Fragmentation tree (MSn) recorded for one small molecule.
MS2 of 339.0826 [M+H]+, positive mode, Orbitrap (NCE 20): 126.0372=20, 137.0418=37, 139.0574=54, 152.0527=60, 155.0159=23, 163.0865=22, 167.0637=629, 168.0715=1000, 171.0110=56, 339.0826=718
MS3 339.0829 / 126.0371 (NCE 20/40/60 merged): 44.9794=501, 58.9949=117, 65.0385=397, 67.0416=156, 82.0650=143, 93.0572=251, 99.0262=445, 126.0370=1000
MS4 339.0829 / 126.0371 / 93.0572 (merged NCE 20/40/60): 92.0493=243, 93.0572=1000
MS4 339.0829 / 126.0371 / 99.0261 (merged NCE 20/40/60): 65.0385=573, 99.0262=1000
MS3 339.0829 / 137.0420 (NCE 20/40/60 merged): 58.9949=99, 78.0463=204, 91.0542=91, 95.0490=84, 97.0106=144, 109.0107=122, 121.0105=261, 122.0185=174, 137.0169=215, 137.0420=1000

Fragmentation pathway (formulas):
C15H19N2O3S2+, minus C9H11NO3S gives C6H8NS+, minus HS gives C6H7N+
C15H19N2O3S2+, minus C9H11NO3S gives C6H8NS+, minus CHN gives C5H7S+
C15H19N2O3S2+, minus C7H10N2O3S gives C8H9S+
Formula: C15H18N2O3S2
Smiles: c1(S(=O)(=O)NN=C(C)c2ccc(CC)s2)ccc(OC)cc1
